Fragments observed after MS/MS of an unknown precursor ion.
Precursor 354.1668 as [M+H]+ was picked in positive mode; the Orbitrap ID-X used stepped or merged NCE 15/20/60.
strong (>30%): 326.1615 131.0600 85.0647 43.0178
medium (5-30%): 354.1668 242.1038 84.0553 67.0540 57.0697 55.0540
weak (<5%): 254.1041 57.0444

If [M+H]+ is correct, the neutral compound is 354.1668 - 1.0073 = 353.1595 Da.
Within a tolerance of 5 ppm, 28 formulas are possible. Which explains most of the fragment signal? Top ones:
C17H27N3OS2 -0.1 ppm, 99%
C13H24FN3O7 -0.9 ppm, 87%
C17H19N7O2 -1.4 ppm, 100%
C14H20FN7O3 -4.7 ppm, 90%
Equal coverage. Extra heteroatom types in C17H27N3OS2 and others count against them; C17H19N7O2 stands (-1.4 ppm, RDBE 12).
Fragment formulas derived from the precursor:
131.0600 C8H7N2+, loss of C9H13N5O2
85.0647 C5H9O+, loss of C12H11N7O
84.0553 C3H6N3+, loss of C14H14N4O2
67.0540 C5H7+, loss of C12H13N7O2
57.0697 C4H9+, loss of C13H11N7O2; butyl cation
55.0540 C4H7+, loss of C13H13N7O2
43.0178 C2H3O+, loss of C15H17N7O
Formula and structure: C17H19N7O2; O=C(Cc1ccc(-n2cnnn2)cc1)Nc1cnn(CC2CCCO2)c1
